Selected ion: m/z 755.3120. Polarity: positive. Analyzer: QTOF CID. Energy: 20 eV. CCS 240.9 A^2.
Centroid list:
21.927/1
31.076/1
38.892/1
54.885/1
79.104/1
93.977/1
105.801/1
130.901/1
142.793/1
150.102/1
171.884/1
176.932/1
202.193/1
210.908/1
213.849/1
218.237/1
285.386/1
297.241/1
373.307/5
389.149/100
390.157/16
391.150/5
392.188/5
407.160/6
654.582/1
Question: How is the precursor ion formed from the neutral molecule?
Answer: [2M+Na]+
Question: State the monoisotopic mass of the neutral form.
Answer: 366.1613
Question: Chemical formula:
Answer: C18H26N2O4S
Question: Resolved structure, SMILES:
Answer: COC1(CC(=O)Nc2ccc(S(=O)(=O)NC3CCCC3)cc2)CCC1
